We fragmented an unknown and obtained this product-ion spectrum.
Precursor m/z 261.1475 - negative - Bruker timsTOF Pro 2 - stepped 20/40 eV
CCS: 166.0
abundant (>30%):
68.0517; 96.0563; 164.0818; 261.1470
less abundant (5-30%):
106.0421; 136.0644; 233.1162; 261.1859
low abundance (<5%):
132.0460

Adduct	[M-H]-
Neutral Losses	C2H4 (ethylene) to 233.1162
Formula	C12H18N6O
Groups	amide, pyrazole
Smiles	CCn1nncc1C(=O)NC(C)c1cn(C)nc1C
Name	N-[1-(1,3-dimethyl-1H-pyrazol-4-yl)ethyl]-1-ethyl-1H-1,2,3-triazole-5-carboxamide
